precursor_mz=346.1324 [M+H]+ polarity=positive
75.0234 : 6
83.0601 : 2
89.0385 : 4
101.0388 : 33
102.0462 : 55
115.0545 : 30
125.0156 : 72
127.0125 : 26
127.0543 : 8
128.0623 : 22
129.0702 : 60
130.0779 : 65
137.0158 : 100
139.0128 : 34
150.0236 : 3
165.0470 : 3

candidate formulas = C18H20ClN3O2 (+2.1 ppm), C17H20N3O3P (+2.6 ppm), C11H16F5N5O2 (+7.8 ppm), C12H25Cl2N3O4 (+8.4 ppm), C8H24ClN9S2 (-9.7 ppm); 67 CHNOPSFCl formulas within 10 ppm
formula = C18H20ClN3O2
fragments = 137.0158 C8H6Cl+, 130.0779 C10H10+, 129.0702 C10H9+, 128.0623 C10H8+, 125.0156 C7H6Cl+, 115.0545 C9H7+, 102.0462 C8H6+, 101.0388 C8H5+
diagnostic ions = 125.0156 = chlorobenzyl
smiles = O=C(CCc1nc(C2CC2)no1)NC1(c2ccc(Cl)cc2)CCC1
instrument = Bruker timsTOF Pro 2
collision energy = 60 eV
ccs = 183.5
